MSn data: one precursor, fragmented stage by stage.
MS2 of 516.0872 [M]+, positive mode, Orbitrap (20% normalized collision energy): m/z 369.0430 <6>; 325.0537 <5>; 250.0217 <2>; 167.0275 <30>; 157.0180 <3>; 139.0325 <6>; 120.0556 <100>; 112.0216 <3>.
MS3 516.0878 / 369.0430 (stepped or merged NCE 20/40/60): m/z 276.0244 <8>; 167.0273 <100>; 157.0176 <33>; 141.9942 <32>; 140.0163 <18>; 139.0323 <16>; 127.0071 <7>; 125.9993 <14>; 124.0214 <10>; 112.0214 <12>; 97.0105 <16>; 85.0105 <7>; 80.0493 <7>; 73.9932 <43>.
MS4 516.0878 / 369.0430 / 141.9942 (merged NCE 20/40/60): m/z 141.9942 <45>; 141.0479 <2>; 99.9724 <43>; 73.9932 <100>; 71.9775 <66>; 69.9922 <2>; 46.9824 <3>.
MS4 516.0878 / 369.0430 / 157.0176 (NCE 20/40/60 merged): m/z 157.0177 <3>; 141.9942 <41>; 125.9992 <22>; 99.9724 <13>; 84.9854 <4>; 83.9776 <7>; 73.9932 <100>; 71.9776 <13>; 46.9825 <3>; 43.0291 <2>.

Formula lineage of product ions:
C19H18N9O5S2+, minus C7H5N3O gives C12H13N6O4S2+, minus C9H11N2O3S gives C3H2N4OS+
C19H18N9O5S2+, minus C7H5N3O gives C12H13N6O4S2+, minus C8H8N2O3S gives C4H5N4OS+
Question: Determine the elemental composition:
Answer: C19H18N9O5S2+
Question: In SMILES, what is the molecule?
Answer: CON=C(C(=O)NC1C(=O)N2C(C(=O)O)=C(C[n+]3ccn4ncccc43)CSC12)c1nsc(N)n1
Question: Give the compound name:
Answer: Cefozopran
